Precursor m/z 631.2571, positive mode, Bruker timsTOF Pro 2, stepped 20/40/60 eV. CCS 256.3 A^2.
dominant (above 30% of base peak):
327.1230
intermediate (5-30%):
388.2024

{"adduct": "[2M+Na]+", "neutral_mass": "304.1336", "formula": "C15H17FN4O2", "precursor_ion": "C30H34F2N8NaO4+", "rdbe": "9"}
